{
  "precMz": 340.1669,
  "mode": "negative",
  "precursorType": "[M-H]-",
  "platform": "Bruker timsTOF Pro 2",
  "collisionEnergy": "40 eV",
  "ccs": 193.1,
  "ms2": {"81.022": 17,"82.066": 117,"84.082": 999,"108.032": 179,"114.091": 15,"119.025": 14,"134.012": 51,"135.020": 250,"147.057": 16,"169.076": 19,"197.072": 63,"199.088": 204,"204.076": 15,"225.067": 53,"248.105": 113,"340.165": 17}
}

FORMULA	C19H23N3O3
FRAGMENTS	199.088 C12H11N2O-, 135.020 C6H3N2O2-, 108.032 C5H4N2O-, 84.082 C5H10N-, 82.066 C5H8N-
SMILES	C1CCN(C(=O)Nc2ccnc(OCc3ccccc3)c2)CC(C)O1
